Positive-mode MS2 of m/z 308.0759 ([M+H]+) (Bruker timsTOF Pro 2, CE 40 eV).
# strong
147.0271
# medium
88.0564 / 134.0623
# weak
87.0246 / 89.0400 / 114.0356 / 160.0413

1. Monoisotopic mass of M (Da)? 307.0678
2. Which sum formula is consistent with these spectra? C15H14FNO3S
3. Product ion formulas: 160.0413 C6H7FNO3+, 88.0564 C4H7FN+
4. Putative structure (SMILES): O=C(Cc1csc2ccccc12)N1CCC(F)(C(=O)O)C1
